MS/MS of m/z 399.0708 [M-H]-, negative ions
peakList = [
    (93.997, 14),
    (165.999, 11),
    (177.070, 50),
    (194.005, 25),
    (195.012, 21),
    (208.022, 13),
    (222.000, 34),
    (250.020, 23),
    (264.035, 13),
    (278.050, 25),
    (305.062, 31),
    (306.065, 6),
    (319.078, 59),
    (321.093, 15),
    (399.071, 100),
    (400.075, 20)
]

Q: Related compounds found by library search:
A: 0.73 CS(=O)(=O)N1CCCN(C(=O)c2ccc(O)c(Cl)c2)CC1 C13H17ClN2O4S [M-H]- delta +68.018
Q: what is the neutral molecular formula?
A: C16H18ClFN4O3S
Q: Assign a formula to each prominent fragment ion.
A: 321.093 C15H15ClFN4O-, 319.078 C15H13ClFN4O-, 305.062 C14H11ClFN4O-, 250.020 C11H6ClFN3O-, 177.070 C6H13N2O2S-
Q: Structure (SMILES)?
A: CC1CN(C(=O)c2c[nH]nc2-c2ccc(F)c(Cl)c2)CCN1S(C)(=O)=O
Q: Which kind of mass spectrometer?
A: Bruker timsTOF Pro 2
Q: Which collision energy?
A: 40 eV
Q: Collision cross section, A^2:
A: 186.7
